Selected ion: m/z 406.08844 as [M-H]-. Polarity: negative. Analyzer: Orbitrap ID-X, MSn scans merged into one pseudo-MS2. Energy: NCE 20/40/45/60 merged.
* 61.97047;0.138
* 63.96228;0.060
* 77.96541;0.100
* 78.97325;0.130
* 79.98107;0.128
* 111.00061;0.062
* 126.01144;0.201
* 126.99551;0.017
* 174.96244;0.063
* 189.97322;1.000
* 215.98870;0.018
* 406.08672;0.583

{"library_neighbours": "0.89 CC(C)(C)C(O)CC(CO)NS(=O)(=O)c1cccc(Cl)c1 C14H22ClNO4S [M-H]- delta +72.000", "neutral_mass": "407.0958", "formula": "C20H22ClNO4S", "fragments": "189.97322 C6H5ClNO2S-; 174.96244 C6H4ClO2S-; 111.00061 C6H4Cl-; 79.98107 H2NO2S-; 78.97325 HNO2S-; 77.96541 NO2S-; 63.96228 O2S-; 61.97047 NOS-", "smiles": "Cc1ccc2c(c1CCC(=O)O)CCC(NS(=O)(=O)c1ccc(Cl)cc1)C2", "name": "terutroban"}
